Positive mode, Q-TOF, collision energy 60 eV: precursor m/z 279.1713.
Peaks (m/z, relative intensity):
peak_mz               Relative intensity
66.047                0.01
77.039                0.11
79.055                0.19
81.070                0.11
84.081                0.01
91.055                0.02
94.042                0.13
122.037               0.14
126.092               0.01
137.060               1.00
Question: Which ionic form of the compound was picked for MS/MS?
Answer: [M+H]+
Question: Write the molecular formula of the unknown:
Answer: C15H22N2O3
Question: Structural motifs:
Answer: amide, piperidine, furan
Question: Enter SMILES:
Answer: C(=O)(c1oc(CC)cc1C)N1CCCC(CC(N)=O)C1
